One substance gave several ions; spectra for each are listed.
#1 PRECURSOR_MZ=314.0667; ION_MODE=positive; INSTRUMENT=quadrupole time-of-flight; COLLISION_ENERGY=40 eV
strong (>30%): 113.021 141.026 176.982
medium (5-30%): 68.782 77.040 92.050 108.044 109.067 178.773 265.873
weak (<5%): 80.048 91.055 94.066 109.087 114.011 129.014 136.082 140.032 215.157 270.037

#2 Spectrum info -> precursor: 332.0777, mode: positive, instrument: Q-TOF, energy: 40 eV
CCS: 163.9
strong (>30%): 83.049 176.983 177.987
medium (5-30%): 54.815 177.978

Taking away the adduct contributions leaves 349.0806 from 314.0667 as [M+H-2H2O]+; 349.0810 from 332.0777 as [M+H-H2O]+.
- What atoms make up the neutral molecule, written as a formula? C14H17F2NO5S
- Product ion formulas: from the [M+H-2H2O]+ precursor, 176.982 C6H3F2O2S+, 113.021 C6H3F2+, 109.087 C7H11N+, 108.044 C6H6NO+, 80.048 C5H6N+
- Report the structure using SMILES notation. O=C(O)C(CNS(=O)(=O)c1cccc(F)c1F)C1CCOCC1
